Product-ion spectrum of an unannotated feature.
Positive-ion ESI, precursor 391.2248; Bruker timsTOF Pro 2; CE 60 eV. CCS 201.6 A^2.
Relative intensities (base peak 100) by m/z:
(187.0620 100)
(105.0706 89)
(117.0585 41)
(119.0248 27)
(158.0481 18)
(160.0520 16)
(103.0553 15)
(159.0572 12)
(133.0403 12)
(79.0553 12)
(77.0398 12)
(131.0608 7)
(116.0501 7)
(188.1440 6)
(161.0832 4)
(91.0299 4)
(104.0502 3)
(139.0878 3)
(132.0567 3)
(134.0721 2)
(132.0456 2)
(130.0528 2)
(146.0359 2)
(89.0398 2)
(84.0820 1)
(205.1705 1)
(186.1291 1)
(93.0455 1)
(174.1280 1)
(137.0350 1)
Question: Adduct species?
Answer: [M+H]+
Question: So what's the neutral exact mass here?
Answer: 390.2168
Question: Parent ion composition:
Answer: C22H27N6O+
Question: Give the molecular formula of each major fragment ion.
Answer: 187.0620 C9H7N4O+; 160.0520 C8H6N3O+; 119.0248 C6H3N2O+; 117.0585 C8H7N+; 105.0706 C8H9+
Question: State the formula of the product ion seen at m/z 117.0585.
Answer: C8H7N+
Question: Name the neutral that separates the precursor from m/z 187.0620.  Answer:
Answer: C13H20N2
Question: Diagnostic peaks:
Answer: 77.0398 = phenyl
Question: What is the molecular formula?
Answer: C22H26N6O
Question: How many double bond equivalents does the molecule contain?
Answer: 13
Question: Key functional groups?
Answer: tertiary amine, urea, benzene ring, pyridine, pyrrolidine, pyrazole
Question: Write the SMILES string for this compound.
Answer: O=C(NCC1CCN(CCc2ccccc2)C1)Nc1ccc(-n2cccn2)nc1
